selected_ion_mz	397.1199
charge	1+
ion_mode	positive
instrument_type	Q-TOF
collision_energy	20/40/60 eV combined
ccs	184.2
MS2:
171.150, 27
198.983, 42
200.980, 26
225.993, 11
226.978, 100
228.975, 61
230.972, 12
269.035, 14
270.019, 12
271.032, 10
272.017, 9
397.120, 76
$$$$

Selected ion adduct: [M+H]+
Neutral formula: C18H22Cl2N4O2
Best-matching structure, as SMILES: c1(CC(=O)N2CCNCCC23CCOCC3)cn2cc(Cl)cc(Cl)c2n1
